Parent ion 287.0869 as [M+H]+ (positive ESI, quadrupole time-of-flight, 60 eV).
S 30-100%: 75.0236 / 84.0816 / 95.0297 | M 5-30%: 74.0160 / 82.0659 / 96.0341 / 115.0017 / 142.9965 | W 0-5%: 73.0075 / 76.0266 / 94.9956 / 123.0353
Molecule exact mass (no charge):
286.0787
Key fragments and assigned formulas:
115.0017 C5H4FS+; 95.0297 C6H4F+; 84.0816 C5H10N+
Looking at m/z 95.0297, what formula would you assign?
C6H4F+
So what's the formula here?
C12H15FN2O3S
Please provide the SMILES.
O=C1NCCCCC1NS(=O)(=O)c1ccc(F)cc1
